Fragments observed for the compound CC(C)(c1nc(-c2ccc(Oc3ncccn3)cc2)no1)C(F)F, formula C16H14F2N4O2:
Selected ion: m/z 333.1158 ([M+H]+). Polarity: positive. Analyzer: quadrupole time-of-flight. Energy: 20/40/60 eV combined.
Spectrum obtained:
mass/charge	I	Ion
65.0204	34
93.0512	28	C4H7F2+
116.0501	26
129.0537	29
130.0629	22
155.0608	130	C10H7N2+
170.0717	108
171.0558	147	C10H7N2O+
198.0667	101
213.0774	34	C11H9N4O+
214.0622	90
290.1107	119
333.1179	999	C16H15F2N4O2+
Collision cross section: 188.6
